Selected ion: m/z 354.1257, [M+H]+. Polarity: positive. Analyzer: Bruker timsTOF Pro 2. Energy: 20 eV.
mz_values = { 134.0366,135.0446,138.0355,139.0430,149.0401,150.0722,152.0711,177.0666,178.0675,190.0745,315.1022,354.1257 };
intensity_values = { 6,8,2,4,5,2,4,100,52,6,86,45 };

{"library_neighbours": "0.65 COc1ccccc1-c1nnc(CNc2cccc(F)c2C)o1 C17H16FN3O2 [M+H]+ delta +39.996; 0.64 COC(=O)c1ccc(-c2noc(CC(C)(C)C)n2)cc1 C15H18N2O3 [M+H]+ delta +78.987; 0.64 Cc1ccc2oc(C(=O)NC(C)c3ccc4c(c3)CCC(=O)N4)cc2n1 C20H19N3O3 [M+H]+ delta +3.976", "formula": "C19H16FN3O3", "fragments": "315.1022 C16H14FN3O3+; 178.0675 C10H9FNO+; 149.0401 C9H6FO+; 139.0430 C7H6FNO+", "smiles": "C#CCOc1ccc(F)cc1NCc1nnc(-c2ccccc2OC)o1"}
